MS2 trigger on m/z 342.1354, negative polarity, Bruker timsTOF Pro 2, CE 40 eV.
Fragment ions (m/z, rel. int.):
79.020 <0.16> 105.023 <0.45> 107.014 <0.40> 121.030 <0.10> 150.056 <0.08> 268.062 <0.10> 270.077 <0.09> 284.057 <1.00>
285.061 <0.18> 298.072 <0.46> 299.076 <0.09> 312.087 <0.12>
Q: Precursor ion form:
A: [M-H]-
Q: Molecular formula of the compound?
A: C19H21NO5
Q: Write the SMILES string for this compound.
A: CCOc1ccc(C(=O)Nc2ccc(C(=O)OC)cc2)cc1OCC
